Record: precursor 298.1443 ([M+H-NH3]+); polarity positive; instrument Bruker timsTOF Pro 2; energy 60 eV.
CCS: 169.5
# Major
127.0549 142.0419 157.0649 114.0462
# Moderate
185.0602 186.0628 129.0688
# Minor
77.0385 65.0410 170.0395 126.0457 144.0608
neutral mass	314.1630
candidate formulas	C13H25F3N2OS (-1.3 ppm), C18H22N2O3 (+1.7 ppm), C15H23FN2O4 (-2.0 ppm), C8H23FN8O2S (-4.1 ppm); 36 CHNOPSFCl formulas within 10 ppm
formula	C18H22N2O3
fragments	185.0602 C12H9O2+, 157.0649 C11H9O+, 142.0419 C10H6O+, 127.0549 C10H7+, 114.0462 C9H6+
groups	amide, methoxy, primary amine, benzene ring
smiles	O1CCC(N)(CNC(=O)c2ccc(OC)c3ccccc23)CC1
